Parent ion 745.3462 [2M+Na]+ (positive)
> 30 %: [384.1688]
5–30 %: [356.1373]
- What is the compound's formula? C22H23N3O2
- Parent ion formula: C44H46N6NaO4+
- Annotated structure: COc1ccc(C2(C(=O)NCc3nccn3-c3ccccc3)CCC2)cc1
- Instrument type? Bruker timsTOF Pro 2
- CE: 20/40/60 eV combined
- CCS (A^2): 277.7
